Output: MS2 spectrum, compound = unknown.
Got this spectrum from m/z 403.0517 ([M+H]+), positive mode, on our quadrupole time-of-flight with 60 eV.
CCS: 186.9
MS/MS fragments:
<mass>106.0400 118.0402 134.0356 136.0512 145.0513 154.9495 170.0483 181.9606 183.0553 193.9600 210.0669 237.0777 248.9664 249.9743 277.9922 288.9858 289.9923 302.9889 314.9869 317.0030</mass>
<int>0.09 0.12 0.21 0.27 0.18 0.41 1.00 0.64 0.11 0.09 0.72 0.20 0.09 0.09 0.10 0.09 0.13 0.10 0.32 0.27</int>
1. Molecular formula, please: C16H15BrN6O2
2. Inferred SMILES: CNC(=O)Cn1cc(Nc2cc(Oc3ccccc3Br)ncn2)cn1
